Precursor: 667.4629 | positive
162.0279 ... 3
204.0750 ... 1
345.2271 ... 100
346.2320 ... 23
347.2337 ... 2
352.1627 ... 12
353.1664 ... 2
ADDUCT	[2M+Na]+
NEUTRAL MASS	322.2369
FORMULA	C17H30N4O2
GROUPS	urea
SMILES	CC(C)c1noc(CCNC(=O)N(C)C(C)C2CCCCC2)n1
INSTRUMENT	Bruker timsTOF Pro 2
COLLISION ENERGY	20/40/60 eV combined
CCS	255.7
